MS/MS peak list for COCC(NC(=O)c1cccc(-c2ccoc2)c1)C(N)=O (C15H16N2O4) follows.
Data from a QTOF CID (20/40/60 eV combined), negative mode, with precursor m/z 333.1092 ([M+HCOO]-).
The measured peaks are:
# above 30% of base peak
255.0773 [C14H11N2O3-], 287.1032 [C15H15N2O4-]
# 5-30%
186.0553 [C11H8NO2-]
# below 5%
143.0484 [C10H7O-], 185.0621 [C12H9O2-]
